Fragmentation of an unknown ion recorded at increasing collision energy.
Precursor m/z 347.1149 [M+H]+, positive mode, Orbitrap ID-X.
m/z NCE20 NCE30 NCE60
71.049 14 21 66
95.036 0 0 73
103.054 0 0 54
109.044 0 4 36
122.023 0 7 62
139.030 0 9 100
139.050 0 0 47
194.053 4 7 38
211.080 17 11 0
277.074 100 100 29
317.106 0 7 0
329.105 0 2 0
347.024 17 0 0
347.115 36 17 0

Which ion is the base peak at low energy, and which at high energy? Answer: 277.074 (C14H14ClN2O2+) and 139.030 (C8H8Cl+), respectively.
{"formula": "C18H19ClN2O3", "smiles": "c1(C(=O)NCCc2ccc(Cl)cc2)ccnc(OC2CCOC2)c1"}
